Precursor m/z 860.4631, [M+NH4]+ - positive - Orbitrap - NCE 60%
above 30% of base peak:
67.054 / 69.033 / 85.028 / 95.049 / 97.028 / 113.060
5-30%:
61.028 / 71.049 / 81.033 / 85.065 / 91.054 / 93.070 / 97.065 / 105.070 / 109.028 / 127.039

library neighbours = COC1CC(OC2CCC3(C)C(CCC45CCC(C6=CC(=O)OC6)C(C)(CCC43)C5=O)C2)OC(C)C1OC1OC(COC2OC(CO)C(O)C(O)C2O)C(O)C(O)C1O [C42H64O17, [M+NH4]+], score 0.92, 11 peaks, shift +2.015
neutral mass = 842.4300
formula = C42H66O17
class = Steroids and steroid derivatives / Steroid lactones
np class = Terpenoids; Steroids
smiles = O1C(CO)C(O)C(O)C(O)C1OCC1OC(OC2C(C)OC(OC3CCC4(C)C(CCC5C4CCC4(C)C(C6=CC(=O)OC6)CCC54O)C3)CC2OC)C(O)C(O)C1O
name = Echujin
